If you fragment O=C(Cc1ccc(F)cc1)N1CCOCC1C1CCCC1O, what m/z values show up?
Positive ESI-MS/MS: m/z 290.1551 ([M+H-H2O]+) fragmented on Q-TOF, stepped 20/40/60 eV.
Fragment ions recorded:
strong (>30%): 86.060 [C4H8NO+] 109.045 [C7H6F+] 154.123 [C9H16NO+] 290.155 [C17H21FNO2+]
medium (5-30%): 72.045 [C3H6NO+] 83.029 180.082 [C10H11FNO+] 222.093 [C12H13FNO2+]
CCS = 163.6
